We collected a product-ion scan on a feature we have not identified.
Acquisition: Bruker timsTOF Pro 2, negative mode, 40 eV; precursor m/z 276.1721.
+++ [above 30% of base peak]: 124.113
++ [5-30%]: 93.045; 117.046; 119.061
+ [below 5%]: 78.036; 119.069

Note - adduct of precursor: [M-H]-
How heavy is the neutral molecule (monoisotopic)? 277.1790
What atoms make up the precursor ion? C15H22N3O2-
Mass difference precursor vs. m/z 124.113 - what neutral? C7H8N2O2
Which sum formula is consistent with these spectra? C15H23N3O2
Proposed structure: COCCN(C(=O)Nc1cccnc1)C1CCCC1C
